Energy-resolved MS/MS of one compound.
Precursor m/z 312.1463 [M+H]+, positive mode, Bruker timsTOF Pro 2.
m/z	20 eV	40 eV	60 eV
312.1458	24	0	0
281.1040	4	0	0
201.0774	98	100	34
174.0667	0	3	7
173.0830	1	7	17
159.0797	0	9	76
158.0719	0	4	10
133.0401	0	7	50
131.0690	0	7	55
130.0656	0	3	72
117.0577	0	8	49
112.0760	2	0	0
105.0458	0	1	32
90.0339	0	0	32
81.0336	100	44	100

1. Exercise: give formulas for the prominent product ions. 201.0774 C10H9N4O+, 173.0830 C9H9N4+, 133.0401 C7H5N2O+, 105.0458 C6H5N2+, 90.0339 C6H4N+, 81.0336 C5H5O+
2. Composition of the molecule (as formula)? C16H17N5O2
3. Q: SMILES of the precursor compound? CN(Cc1ccco1)C(=O)NCc1ccnc(-n2cccn2)c1
4. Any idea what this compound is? 3-[(furan-2-yl)methyl]-3-methyl-1-{[2-(1H-pyrazol-1-yl)pyridin-4-yl]methyl}urea
